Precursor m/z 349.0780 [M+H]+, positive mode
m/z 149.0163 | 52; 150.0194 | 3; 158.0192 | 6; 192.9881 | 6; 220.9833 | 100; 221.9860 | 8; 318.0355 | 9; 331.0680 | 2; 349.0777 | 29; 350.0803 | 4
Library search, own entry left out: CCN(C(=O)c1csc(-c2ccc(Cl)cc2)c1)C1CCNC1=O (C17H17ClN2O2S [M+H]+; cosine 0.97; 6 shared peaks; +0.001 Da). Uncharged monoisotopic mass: 348.0699. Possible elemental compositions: C10H17ClN8S2 (+0.3 ppm), C17H17ClN2O2S (+2.3 ppm), C9H12F4N4O6 (+4.1 ppm); 115 CHNOPSFCl formulas within 10 ppm. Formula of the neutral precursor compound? C17H17ClN2O2S. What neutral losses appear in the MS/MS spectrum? CH5N (methylamine) to 318.0355. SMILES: CN1CC(NC(=O)c2csc(-c3ccc(Cl)cc3)c2)CCC1=O. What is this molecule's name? 5-(4-chlorophenyl)-N-(1-methyl-6-oxopiperidin-3-yl)thiophene-3-carboxamide. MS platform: Bruker timsTOF Pro 2. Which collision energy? 20/40/60 eV combined. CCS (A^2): 190.5.
